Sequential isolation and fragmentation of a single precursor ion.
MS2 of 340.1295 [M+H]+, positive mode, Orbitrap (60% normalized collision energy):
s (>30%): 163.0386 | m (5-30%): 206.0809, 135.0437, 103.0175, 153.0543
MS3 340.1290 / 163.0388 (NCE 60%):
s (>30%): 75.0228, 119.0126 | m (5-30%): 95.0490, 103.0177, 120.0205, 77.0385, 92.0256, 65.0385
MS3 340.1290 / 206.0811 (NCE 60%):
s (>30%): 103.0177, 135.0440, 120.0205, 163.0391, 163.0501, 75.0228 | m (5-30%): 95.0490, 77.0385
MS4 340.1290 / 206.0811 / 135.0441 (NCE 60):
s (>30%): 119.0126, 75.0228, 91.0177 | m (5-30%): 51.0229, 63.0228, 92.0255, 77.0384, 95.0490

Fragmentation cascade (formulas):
C18H18N3O4+, minus C9H11N3O gives C9H7O3+
C18H18N3O4+, minus C7H6N2O gives C11H12NO3+, minus C3H5NO gives C8H7O2+
Formula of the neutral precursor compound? C18H17N3O4. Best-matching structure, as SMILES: COC(=O)c1ccc(C(=O)NCCn2cc(-c3ccco3)cn2)cc1.
